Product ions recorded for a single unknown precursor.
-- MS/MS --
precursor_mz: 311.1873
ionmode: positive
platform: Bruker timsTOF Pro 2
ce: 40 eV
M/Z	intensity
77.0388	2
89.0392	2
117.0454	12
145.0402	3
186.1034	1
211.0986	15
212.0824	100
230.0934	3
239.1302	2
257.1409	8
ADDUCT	[M+H]+
PRECURSOR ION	C18H23N4O+
FORMULA	C18H22N4O
RDBE	10
GROUPS	amide, benzene ring
NAME	5-cyclopropyl-N-(cyclopropylmethyl)-N-ethyl-1-phenyl-1H-1,2,4-triazole-3-carboxamide
SMILES	CCN(CC1CC1)C(=O)c1nc(C2CC2)n(-c2ccccc2)n1
